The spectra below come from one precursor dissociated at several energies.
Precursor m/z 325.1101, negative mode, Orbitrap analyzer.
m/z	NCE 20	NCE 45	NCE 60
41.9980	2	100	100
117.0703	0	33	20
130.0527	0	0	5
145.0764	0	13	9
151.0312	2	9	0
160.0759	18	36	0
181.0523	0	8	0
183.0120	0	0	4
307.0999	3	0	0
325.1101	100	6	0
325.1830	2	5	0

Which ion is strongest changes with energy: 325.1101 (C19H18ClN2O-) at the low end, 41.9980 (CNO-) at the high end.
adduct: [M-H]-
fragments: 160.0759 C10H10NO-; 145.0764 C9H9N2-; 117.0703 C9H9-; 41.9980 CNO-
formula: C19H19ClN2O
smiles: CCC(=NNC(=O)C1CC1c1ccccc1)c1cccc(Cl)c1
